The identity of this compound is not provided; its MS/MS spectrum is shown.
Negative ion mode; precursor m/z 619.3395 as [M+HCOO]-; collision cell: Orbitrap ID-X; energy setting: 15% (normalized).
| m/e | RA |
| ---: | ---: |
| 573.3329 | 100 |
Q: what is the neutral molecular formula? C36H42N6O
Class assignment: Benzenoids > Benzene and substituted derivatives > Biphenyls and derivatives
Can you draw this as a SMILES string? Cc1cn(CCN2CCN(c3ccccc3-c3cc(C#N)cc(C(=O)NCCCN4CCCC4)c3)CC2)c2ccccc12
